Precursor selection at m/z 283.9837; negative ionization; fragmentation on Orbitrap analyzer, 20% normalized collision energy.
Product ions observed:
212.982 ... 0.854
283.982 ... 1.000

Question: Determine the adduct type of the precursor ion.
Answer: [M-H]-
Question: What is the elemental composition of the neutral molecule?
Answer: C11H5F2NO4S
Question: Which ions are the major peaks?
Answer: 212.982 C9H3F2O2S-
Question: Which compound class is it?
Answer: Organoheterocyclic compounds > Benzodioxoles
Question: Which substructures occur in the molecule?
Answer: imide, thioether, benzene ring
Question: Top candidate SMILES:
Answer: O=C1NC(=O)C(=Cc2ccc3c(c2)OC(F)(F)O3)S1
